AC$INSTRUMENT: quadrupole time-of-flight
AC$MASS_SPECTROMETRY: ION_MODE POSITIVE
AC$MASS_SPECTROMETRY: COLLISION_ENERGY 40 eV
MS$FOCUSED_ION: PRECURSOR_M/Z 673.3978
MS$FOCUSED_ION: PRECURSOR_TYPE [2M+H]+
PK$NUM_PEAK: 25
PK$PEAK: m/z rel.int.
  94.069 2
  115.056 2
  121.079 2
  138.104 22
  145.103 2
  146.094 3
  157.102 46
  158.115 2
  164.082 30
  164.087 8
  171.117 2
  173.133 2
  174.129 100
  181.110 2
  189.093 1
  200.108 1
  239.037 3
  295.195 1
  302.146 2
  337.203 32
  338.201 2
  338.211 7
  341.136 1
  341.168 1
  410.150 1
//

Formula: C20H24N4O
Rdbe: 11
Smiles: C1CC2(CC2CNC(=O)NC2CCc3[nH]ncc3C2)c2ccccc21
